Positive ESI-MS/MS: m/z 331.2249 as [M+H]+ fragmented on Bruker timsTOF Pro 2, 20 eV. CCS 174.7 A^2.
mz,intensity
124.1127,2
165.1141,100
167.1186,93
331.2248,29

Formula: C17H26N6O
Fragments: 167.1186 C9H15N2O+, 165.1141 C8H13N4+
Smiles: O=C(NC1CCN(C2CC2)CC1)N1CCN(c2cccnn2)CC1
